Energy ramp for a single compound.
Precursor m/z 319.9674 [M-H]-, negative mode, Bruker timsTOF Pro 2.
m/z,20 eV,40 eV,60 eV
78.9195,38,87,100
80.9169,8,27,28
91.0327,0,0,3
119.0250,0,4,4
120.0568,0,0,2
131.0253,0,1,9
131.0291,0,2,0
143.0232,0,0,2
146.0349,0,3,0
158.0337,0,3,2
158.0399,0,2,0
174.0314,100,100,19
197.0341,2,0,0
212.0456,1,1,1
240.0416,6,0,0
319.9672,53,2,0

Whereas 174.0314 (C8H4N3O2-) is the most intense fragment under gentle conditions, 78.9195 (Br-) prevails under harsh ones.
Fragments	174.0314 C8H4N3O2-; 78.9195 Br-
Formula	C12H8BrN3O3
Smiles	O=C(Nc1ccc2[nH]c(=O)[nH]c2c1)c1ccc(Br)o1
